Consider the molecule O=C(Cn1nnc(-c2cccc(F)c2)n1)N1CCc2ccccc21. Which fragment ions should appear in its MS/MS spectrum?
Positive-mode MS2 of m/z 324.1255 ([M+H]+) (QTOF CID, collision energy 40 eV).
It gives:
INTENSE [above 30% of base peak]: [132.082]
MODERATE [5-30%]: [105.071, 117.058, 118.065 [C8H8N+], 160.076 [C10H10NO+]]
FAINT [below 5%]: [91.055 [C7H7+], 115.055, 128.050 [C9H6N+]]
CCS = 180.6
